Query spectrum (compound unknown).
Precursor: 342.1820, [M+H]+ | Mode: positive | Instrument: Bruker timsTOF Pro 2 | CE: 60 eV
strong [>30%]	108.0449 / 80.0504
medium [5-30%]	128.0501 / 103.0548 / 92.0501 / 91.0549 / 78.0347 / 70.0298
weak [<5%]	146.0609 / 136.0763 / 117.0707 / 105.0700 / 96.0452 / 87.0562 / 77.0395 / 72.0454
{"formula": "C19H23N3O3", "smiles": "CCOc1ncccc1CNC(=O)N1CCOCC1c1ccccc1", "name": "N-[(2-ethoxypyridin-3-yl)methyl]-3-phenylmorpholine-4-carboxamide"}
